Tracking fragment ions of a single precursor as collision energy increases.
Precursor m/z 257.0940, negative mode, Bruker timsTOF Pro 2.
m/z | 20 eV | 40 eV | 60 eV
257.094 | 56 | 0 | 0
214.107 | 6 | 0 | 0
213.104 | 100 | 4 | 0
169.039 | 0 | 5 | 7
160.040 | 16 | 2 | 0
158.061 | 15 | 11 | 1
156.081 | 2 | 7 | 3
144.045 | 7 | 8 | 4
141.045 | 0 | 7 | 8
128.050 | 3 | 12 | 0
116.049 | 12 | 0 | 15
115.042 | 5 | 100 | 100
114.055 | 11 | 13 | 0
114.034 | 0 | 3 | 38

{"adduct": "[M-H]-", "formula": "C14H14N2O3", "smiles": "O=C(O)CN(C(=O)c1cccc2[nH]ccc12)C1CC1"}
